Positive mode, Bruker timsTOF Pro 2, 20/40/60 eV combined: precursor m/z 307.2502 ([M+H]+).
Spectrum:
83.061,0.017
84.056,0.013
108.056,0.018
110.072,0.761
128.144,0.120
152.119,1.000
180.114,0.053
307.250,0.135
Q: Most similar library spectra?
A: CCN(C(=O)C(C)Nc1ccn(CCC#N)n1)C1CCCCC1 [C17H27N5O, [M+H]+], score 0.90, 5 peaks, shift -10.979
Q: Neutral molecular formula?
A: C17H30N4O
Q: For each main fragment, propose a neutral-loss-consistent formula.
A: 180.114 C9H14N3O+; 152.119 C8H14N3+; 128.144 C8H18N+; 110.072 C5H8N3+
Q: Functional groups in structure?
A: amide, pyrazole
Q: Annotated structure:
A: O=C(C(C)Nc1ccn(C(C)C)n1)N(CC)C1CCCCC1
